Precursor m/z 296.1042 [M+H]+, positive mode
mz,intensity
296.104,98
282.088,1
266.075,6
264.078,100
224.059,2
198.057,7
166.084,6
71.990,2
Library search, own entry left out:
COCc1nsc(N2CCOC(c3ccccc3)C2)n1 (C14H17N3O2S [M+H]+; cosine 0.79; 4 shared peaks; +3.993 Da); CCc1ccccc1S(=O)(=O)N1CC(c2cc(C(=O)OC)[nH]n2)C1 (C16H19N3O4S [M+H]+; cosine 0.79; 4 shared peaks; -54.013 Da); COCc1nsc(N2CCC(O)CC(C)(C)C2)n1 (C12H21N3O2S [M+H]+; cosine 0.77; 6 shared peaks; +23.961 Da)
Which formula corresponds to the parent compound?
C11H16F3N3OS
Translate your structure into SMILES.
COCc1nsc(N2CCCC(CC(F)(F)F)C2)n1
Which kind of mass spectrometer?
Bruker timsTOF Pro 2
Which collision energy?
20 eV
CCS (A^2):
158.4
